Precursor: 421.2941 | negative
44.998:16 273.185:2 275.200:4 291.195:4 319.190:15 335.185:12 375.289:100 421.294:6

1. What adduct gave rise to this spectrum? [M+HCOO]-
2. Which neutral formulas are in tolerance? C22H39F3O (+1.6 ppm), C18H41N4O2P (-2.2 ppm), C20H44N2S2 (+3.5 ppm), C25H38F2 (+4.6 ppm), C24H40O3 (-4.9 ppm); 9 CHNOPSFCl formulas within 5 ppm
3. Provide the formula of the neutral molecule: C24H40O3
4. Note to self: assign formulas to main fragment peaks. 375.289 C24H39O3-, 275.200 C18H27O2-, 44.998 CHO2-
5. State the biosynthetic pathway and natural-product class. Terpenoids; Steroids; Cholane steroids
6. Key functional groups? carboxylic acid; alcohol; steroid-type tetracycle
7. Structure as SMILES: CC12CCC(O)CC1CCC1C2CCC2(C)C(C(C)CCC(=O)O)CCC12
8. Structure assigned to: Lithocholic acid
9. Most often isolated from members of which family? Hominidae
10. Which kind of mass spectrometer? Orbitrap ID-X
11. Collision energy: NCE 15%
